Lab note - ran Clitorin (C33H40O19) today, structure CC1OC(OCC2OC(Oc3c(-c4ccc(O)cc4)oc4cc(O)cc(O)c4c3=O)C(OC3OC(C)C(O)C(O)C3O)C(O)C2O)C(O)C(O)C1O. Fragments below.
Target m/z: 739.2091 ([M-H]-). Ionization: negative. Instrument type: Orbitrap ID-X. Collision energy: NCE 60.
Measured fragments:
[255.0288]=100 [C14H7O5-]|[284.0316]=89 [C15H8O6-]|[227.0340]=45|[285.0394]=8 [C15H9O6-]|[256.0366]=8 [C14H8O5-]|[151.0031]=3 [C7H3O4-]
